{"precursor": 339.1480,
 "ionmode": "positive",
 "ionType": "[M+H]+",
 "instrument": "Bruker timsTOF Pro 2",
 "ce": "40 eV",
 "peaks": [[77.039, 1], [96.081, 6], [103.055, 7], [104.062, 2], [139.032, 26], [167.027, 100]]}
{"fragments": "167.027 C9H8ClO+; 139.032 C8H8Cl+; 103.055 C8H7+; 96.081 C6H10N+", "formula": "C17H23ClN2O3", "name": "2-[1-(4-chloro-2,5-dimethylbenzoyl)-3-hydroxypiperidin-3-yl]-N-methylacetamide", "smiles": "CNC(=O)CC1(O)CCCN(C(=O)c2cc(C)c(Cl)cc2C)C1"}
